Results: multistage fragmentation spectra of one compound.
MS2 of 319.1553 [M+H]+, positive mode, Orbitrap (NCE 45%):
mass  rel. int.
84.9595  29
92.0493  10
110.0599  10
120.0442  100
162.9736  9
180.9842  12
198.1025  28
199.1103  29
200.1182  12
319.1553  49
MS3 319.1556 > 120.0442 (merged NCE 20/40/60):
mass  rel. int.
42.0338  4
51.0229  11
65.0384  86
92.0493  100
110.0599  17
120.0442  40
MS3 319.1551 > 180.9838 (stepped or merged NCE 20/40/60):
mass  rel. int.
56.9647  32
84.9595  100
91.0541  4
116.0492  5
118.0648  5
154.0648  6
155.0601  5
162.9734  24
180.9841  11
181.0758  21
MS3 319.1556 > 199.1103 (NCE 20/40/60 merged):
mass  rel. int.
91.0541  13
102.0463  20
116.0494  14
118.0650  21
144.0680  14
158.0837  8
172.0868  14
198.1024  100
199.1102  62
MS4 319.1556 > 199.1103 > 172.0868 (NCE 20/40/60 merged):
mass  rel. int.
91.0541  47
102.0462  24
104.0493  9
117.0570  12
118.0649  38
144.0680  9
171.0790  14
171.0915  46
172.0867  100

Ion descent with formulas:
C19H19N4O+ -(C12H13N3)-> C7H6NO+
C19H19N4O+ -(C7H6NO)-> C12H13N3+ -(C2H3)-> C10H10N3+
Q: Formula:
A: C19H18N4O
Q: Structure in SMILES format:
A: Cc1ccc(C(=O)N2CCCn3cc(-c4ccccc4)nc32)cn1
Q: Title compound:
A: 2-METHYL-5-{2-PHENYL-5H,6H,7H,8H-IMIDAZO[1,2-A]PYRIMIDINE-8-CARBONYL}PYRIDINE
